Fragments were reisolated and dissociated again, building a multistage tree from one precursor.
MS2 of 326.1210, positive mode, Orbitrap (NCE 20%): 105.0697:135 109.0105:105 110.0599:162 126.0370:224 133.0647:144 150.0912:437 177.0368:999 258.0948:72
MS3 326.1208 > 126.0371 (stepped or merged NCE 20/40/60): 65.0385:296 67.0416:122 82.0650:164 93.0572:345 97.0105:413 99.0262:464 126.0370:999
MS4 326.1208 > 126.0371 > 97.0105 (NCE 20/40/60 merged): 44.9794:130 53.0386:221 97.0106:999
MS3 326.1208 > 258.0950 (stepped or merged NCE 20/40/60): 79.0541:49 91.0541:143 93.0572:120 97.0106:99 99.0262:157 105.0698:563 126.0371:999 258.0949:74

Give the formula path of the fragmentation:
C19H20NO2S+ -(C13H12O2)-> C6H8NS+ -(CH3N)-> C5H5S+
C19H20NO2S+ -(C4H4O)-> C15H16NOS+
Adduct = [M+H]+
Formula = C19H19NO2S
Smiles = O=C(CCc1ccccc1)NCC(c1ccco1)c1cccs1
